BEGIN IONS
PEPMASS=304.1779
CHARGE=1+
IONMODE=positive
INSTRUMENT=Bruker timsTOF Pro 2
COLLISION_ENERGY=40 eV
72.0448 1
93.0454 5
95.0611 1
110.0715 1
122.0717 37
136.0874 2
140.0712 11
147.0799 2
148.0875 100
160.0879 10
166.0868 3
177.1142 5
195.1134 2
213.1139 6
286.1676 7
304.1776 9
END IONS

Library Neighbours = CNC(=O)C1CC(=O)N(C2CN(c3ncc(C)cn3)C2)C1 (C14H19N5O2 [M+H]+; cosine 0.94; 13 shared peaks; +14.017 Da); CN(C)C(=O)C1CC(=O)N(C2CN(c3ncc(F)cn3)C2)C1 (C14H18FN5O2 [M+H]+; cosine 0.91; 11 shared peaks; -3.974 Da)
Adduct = [M+H]+
Formula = C15H21N5O2
Precursor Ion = C15H22N5O2+
Neutral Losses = H2O (water) to 286.1676
Smiles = Cc1cnc(N2CC(N3CC(C(=O)N(C)C)CC3=O)C2)nc1
